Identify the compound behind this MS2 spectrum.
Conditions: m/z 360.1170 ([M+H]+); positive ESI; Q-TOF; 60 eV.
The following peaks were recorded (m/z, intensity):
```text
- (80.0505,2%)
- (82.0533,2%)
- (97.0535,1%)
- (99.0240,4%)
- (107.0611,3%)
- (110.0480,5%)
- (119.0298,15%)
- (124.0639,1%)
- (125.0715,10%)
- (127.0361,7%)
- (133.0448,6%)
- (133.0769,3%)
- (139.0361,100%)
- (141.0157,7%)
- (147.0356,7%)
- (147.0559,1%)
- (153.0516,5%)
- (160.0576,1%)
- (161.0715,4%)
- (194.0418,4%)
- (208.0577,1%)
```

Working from [M+H]+: M = 360.1170 - 1.0073 = 359.1097 Da.
Taking C18H15F2N3O3 from the 93 candidates at 10 ppm (+4.4 ppm error, RDBE 12).
Fragments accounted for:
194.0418 C10H6F2NO+, loss of C8H10N2O2
125.0715 C6H9N2O+, loss of C12H7F2NO2
110.0480 C5H6N2O+, loss of C13H10F2NO2
Fragment-to-structure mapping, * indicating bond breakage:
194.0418 *Cc1ncc(-c2c(F)cccc2F)o1
125.0715 *Nc1ccc(=O)n(C)c1
110.0480 *Nc1ccc(=O)n(*)c1
Assigned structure Cn1cc(NC(=O)CCc2ncc(-c3c(F)cccc3F)o2)ccc1=O; molecular formula C18H15F2N3O3.
